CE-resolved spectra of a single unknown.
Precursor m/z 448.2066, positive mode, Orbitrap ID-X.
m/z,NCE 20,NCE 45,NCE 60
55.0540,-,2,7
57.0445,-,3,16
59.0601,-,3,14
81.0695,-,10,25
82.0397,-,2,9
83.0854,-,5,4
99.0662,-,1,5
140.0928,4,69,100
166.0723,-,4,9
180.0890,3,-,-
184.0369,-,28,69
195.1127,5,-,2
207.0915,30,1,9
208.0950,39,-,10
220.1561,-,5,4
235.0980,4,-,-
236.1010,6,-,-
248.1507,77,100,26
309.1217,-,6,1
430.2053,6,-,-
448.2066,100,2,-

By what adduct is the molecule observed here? [M+H]+
Give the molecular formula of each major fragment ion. 248.1507 C12H18N5O+
What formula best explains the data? C21H24F3N7O
Output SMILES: C1CCC(Nc2nc(C)nc(NC)n2)CC1C(=O)NCc1ccc(C#N)cc1C(F)(F)F
